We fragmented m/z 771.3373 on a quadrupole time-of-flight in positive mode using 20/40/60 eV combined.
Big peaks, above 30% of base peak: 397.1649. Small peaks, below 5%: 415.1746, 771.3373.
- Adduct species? [2M+Na]+
- Determine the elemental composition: C22H22N4O2
- Elemental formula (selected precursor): C44H44N8NaO4+
